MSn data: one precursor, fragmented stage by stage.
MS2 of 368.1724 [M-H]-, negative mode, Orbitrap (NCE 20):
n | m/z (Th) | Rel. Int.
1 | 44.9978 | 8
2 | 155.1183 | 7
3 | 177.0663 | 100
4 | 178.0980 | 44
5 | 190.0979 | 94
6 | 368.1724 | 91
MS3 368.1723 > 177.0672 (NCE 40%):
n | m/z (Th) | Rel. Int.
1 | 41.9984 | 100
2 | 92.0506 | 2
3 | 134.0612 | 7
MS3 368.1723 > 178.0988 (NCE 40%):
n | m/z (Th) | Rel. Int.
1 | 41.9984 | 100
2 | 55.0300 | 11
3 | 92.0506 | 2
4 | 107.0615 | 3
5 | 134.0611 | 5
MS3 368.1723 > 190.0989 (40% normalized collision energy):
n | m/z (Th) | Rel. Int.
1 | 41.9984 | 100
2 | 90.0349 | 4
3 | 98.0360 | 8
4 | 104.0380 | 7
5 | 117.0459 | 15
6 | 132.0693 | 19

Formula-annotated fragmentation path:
C19H22N5O3- -(C10H13N3O)-> C9H9N2O2-
C19H22N5O3- -(C10H10N2O2)-> C9H12N3O-
C19H22N5O3- -(C9H10N2O2)-> C10H12N3O-
- Formula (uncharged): C19H23N5O3
- Deduced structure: Cn1c(C2C(C3CC3)CCN2C(=O)c2cnc3c(c2)CCOC3)n[nH]c1=O
